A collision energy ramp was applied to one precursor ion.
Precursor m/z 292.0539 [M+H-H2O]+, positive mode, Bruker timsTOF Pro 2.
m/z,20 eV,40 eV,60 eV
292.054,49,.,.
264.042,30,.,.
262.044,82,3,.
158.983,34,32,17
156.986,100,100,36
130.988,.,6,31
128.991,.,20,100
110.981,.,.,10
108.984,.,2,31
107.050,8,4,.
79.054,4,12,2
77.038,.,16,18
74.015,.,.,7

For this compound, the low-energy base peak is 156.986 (C7H3ClFO+) and the high-energy base peak is 128.991 (C6H3ClF+).
Main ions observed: 262.044 C14H10ClFNO+; 156.986 C7H3ClFO+; 128.991 C6H3ClF+; 108.984 C6H2Cl+; 79.054 C6H7+; 77.038 C6H5+. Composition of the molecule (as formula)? C15H13ClFNO3. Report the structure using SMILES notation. COc1ccc(NC(=O)c2cccc(Cl)c2F)cc1CO.
